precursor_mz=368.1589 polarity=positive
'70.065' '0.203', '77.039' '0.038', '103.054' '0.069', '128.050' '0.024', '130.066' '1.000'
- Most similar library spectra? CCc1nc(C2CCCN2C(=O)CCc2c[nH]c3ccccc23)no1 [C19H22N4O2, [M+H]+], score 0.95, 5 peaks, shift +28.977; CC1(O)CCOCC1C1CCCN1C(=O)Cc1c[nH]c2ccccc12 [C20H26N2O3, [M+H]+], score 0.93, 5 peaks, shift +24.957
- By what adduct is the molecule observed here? [M+H]+
- Which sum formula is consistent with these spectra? C18H20F3N3O2
- 2D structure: O=C(NCC(F)(F)F)C1CCCN1C(=O)CCn1ccc2ccccc21
- Instrument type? Bruker timsTOF Pro 2
- Which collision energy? 60 eV
- Collision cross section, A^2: 176.5
